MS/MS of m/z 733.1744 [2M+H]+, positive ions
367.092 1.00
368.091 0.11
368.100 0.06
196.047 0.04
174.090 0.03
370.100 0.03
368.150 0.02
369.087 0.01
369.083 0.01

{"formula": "C17H16F2N2O3S", "precursor_ion": "C34H33F4N4O6S2+", "rdbe": "10", "instrument": "Bruker timsTOF Pro 2", "collision_energy": "40 eV", "ccs": "252.6"}
